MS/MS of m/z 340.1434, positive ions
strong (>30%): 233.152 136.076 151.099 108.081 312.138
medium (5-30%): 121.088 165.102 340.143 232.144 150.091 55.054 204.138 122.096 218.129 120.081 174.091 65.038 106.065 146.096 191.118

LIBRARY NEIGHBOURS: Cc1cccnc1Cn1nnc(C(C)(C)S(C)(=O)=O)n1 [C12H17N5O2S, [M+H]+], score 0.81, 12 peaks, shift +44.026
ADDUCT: [M+H]+
NEUTRAL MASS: 339.1365
FORMULA: C14H21N5O3S
FRAGMENTS: 151.099 C9H13NO+, 136.076 C8H10NO+, 108.081 C7H10N+
SMILES: COc1c(C)cnc(Cn2nnc(C(C)(C)S(C)(=O)=O)n2)c1C
INSTRUMENT: Orbitrap ID-X, MSn scans merged into one pseudo-MS2
COLLISION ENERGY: stepped or merged NCE 15/20/40/60
